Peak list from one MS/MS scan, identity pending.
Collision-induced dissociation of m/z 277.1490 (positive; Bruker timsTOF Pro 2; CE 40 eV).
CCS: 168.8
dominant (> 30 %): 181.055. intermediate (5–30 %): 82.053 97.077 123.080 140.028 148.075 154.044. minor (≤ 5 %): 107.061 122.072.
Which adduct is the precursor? [M+H]+. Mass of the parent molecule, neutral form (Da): 276.1409. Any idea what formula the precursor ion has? C14H21N4S+. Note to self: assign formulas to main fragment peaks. 181.055 C7H9N4S+, 148.075 C7H8N4+. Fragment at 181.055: C7H9N4S+. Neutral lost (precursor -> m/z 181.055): C7H12. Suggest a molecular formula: C14H20N4S. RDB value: 7. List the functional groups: thioether, pyrimidine. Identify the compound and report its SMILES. Cc1cc2nnc(SC3CCCC3(C)C)n2c(C)n1. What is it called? 3-[(2,2-dimethylcyclopentyl)sulfanyl]-5,7-dimethyl-[1,2,4]triazolo[4,3-c]pyrimidine.
